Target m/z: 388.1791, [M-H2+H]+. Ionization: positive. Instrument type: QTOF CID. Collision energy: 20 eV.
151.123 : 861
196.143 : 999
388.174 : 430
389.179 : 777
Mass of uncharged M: 389.1870
Which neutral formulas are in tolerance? C21H28ClN3O2 (+1.2 ppm), C11H29ClFN9OS (-3.5 ppm), C11H28FN7O5S (+4.6 ppm), C12H29F2N7OS2 (+8.1 ppm); 77 CHNOPSFCl formulas within 10 ppm
From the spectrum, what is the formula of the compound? C21H28ClN3O2
Which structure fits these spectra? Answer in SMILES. CCc1nn(C)c(CC)c1CC(=O)NC1(Cc2ccc(Cl)cc2)CCOC1
